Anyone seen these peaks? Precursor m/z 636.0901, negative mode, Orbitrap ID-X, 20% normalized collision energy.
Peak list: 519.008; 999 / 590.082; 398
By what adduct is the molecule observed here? [M+HCOO]-
Chemical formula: C23H26IN7O2S
Report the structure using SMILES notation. O=C(NCCCNc1nc(Nc2cccc(NC(=O)N3CCCC3)c2)ncc1I)c1cccs1
